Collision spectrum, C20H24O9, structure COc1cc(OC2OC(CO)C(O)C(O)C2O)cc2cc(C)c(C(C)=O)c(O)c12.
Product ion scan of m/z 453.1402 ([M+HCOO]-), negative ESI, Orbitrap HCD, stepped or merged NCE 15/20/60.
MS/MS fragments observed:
tall, over 30%: 215.0703 [C13H11O3-], 230.0574 [C13H10O4-], 244.0730 [C14H12O4-], 245.0809 [C14H13O4-], 407.1345 [C20H23O9-]
medium, 5 to 30%: 201.0552 [C12H9O3-], 214.0633 [C13H10O3-], 216.0784 [C13H12O3-], 229.0497 [C13H9O4-]
